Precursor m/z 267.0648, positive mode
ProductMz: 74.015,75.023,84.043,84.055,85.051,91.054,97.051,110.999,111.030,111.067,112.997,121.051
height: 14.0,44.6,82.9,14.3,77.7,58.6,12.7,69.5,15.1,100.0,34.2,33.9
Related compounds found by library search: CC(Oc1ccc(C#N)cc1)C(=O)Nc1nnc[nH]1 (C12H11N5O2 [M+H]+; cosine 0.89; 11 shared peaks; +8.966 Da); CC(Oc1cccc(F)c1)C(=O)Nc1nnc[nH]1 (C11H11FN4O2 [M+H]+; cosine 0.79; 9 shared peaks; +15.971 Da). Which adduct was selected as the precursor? [M+H]+. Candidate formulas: C14H12F2OS (-0.6 ppm), C11H11ClN4O2 (+1.8 ppm), C11H10F4O3 (+3.4 ppm); 36 CHNOPSFCl formulas within 10 ppm. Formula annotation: C11H11ClN4O2. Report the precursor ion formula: C11H12ClN4O2+. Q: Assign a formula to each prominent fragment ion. 121.051 C5H5N4+; 111.067 C4H7N4+; 111.030 C3H3N4O+; 110.999 C6H4Cl+; 91.054 C7H7+; 85.051 C2H5N4+; 75.023 C6H3+; 74.015 C6H2+. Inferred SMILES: CC(Oc1cccc(Cl)c1)C(=O)Nc1nnc[nH]1. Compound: 2-(3-chlorophenoxy)-N-(4H-1,2,4-triazol-3-yl)propanamide. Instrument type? Bruker timsTOF Pro 2. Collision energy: 60 eV. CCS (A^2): 166.1.
